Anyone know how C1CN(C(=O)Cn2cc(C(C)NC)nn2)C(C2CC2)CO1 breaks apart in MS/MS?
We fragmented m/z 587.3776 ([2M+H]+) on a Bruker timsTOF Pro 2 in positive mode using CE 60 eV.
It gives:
strong (>30%): 151.0874 140.1080 [C8H14NO+] 126.0921 [C7H12NO+] 124.0764 [C7H10NO+]
medium (5-30%): 168.1027 [C9H14NO2+] 136.0635 [C5H6N5+] 263.1498 [C13H19N4O2+] 85.0525 195.1137 111.0561 138.0921 [C8H12NO+] 86.0606 [C4H8NO+]
CCS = 235.9
